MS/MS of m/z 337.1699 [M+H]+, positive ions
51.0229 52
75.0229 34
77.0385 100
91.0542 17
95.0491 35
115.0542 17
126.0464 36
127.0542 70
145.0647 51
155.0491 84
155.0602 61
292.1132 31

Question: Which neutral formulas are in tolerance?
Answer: C16H21F5N2 (+0.4 ppm), C10H23F3N4O5 (+1.7 ppm), C21H21FN2O (-3.5 ppm); 18 CHNOPSFCl formulas within 5 ppm
Question: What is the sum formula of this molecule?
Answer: C21H21FN2O
Question: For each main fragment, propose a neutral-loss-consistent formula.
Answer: 155.0491 C11H7O+; 127.0542 C10H7+; 126.0464 C10H6+; 77.0385 C6H5+; 51.0229 C4H3+
Question: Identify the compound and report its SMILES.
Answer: CN(C)C(CNC(=O)c1ccc2ccccc2c1)c1ccc(F)cc1
Question: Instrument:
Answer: Orbitrap ID-X, MSn scans merged into one pseudo-MS2
Question: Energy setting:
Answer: NCE 15/20/30/40/60 merged
